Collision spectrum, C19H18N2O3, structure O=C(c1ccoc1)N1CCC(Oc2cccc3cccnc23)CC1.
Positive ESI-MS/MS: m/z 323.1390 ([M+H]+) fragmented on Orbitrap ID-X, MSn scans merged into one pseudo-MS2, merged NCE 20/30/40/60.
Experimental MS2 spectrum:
1) 95.013: I = 100 <C5H3O2+>
2) 178.086: I = 60 <C10H12NO2+>
3) 323.139: I = 45 <C19H19N2O3+>
4) 146.060: I = 14 <C9H8NO+>
5) 124.039: I = 11 <C6H6NO2+>
6) 67.054: I = 6 <C5H7+>
7) 67.018: I = 5 <C4H3O+>
8) 110.060: I = 3 <C6H8NO+>
